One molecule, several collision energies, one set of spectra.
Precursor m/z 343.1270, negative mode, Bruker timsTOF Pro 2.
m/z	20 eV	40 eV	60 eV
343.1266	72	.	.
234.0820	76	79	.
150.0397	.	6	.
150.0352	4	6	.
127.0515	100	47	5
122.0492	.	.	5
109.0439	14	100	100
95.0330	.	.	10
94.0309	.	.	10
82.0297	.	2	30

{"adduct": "[M-H]-", "fragments": "234.0820 C12H11FN2O2-; 127.0515 C5H7N2O2-; 82.0297 C4H4NO-", "formula": "C19H18F2N2O2", "smiles": "O=C1CCC(C(=O)NC(Cc2cccc(F)c2)c2cccc(F)c2)N1", "name": "(2R)-N-[1,2-bis(3-fluorophenyl)ethyl]-5-oxopyrrolidine-2-carboxamide"}
